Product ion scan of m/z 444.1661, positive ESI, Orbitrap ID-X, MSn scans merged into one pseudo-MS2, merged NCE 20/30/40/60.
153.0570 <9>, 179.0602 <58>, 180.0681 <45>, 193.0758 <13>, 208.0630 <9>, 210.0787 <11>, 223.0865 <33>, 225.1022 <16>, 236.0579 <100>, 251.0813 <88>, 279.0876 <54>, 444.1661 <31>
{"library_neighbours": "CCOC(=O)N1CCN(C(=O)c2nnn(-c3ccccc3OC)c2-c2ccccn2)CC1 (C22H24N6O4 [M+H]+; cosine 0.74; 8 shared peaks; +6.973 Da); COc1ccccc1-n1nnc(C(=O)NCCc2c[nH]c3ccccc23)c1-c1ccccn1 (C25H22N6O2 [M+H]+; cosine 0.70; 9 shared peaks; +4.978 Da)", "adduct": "[M+H]+", "formula": "C24H21N5O4", "smiles": "CCOC(=O)c1cccc(NC(=O)c2nnn(-c3ccccc3OC)c2-c2ccccn2)c1"}
